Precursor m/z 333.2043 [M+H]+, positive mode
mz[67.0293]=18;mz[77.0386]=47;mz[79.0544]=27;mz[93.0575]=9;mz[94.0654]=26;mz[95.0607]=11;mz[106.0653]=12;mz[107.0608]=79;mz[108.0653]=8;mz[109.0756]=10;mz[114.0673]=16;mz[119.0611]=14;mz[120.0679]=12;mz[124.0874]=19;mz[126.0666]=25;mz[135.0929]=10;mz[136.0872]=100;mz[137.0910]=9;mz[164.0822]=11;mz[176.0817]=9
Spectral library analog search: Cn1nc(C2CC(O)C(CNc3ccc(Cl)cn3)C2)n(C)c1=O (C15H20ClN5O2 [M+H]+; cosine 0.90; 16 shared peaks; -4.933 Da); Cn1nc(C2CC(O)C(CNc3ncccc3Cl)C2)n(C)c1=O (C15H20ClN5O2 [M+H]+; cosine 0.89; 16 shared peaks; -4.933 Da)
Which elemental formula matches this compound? C16H24N6O2
Single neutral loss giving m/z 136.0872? C9H15N3O2
Determine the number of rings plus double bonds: 8
Structural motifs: alcohol, pyrimidine
Identify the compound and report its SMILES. C1C(c2nn(C)c(=O)n2C)CC(O)C1CNc1nc(C)cc(C)n1
Instrument: Bruker timsTOF Pro 2
Collision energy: 60 eV
CCS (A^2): 187.4
